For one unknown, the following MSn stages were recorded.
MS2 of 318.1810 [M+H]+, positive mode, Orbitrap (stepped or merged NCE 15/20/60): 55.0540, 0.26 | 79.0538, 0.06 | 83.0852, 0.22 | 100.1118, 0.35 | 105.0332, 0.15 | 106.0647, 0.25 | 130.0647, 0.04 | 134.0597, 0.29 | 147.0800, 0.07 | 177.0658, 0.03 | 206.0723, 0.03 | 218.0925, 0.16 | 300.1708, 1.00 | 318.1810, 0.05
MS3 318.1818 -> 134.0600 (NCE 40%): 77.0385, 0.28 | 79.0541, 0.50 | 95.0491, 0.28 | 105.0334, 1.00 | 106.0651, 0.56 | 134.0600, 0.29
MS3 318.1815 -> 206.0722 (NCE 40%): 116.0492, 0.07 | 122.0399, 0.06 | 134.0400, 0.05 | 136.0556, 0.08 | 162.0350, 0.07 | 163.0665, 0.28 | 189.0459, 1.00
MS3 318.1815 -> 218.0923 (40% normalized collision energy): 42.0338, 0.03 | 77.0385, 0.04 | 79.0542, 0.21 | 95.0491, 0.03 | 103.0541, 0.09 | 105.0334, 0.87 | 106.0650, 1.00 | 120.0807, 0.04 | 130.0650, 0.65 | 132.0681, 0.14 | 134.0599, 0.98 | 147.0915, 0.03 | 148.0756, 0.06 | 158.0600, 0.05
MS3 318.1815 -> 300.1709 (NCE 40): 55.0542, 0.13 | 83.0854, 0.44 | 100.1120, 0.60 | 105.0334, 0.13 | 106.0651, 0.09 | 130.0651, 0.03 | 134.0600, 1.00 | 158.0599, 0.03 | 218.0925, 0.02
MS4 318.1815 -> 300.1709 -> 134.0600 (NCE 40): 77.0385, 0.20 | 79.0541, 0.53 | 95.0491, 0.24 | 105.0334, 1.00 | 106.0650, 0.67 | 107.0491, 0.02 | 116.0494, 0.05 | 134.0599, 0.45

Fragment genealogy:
C17H24N3O3+ -(C4H16O3)-> C13H8N3+
C17H24N3O3+ -(C6H12O)-> C11H12N3O2+
C17H24N3O3+ -(H2O)-> C17H22N3O2+
1. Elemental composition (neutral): C17H23N3O3
2. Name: 3-(3-hydroxy-2,3-dimethylbutan-2-yl)-1-(3-methyl-5-phenyl-1,2-oxazol-4-yl)urea
3. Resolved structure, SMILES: Cc1noc(-c2ccccc2)c1NC(=O)NC(C)(C)C(C)(C)O
